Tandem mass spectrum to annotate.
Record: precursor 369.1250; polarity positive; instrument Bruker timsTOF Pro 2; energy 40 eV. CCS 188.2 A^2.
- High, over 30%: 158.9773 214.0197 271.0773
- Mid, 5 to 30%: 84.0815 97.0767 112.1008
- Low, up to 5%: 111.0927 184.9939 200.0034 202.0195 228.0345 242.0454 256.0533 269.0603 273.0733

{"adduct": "[M+H]+", "formula": "C17H22Cl2N4O", "smiles": "C1CN(C(C)c2nc(CC)no2)CCN1Cc1ccc(Cl)c(Cl)c1", "name": "1-[(3,4-dichlorophenyl)methyl]-4-[1-(3-ethyl-1,2,4-oxadiazol-5-yl)ethyl]piperazine"}
